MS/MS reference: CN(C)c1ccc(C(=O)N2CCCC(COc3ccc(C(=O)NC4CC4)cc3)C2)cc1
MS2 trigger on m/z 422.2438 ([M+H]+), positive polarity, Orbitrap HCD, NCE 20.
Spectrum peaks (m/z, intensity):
peak_list = [
    (245.1648,100,"C15H21N2O+"),
    (422.2436,62,"C25H32N3O3+"),
    (365.1854,32,"C22H25N2O3+"),
    (148.0755,30,"C9H10NO+"),
    (244.0971,3,"C14H14NO3+")
]
